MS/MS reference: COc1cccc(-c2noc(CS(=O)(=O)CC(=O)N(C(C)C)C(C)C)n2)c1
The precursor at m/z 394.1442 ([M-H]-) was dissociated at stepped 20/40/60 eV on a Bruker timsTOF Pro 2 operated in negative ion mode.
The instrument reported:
30-100%: 394.1434
5-30%: 96.0087 / 118.0302 / 173.0356 / 188.0591 / 245.0570 / 293.0232
0-5%: 100.0760 / 142.1246 / 189.0671 / 252.0204
CCS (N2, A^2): 193.6
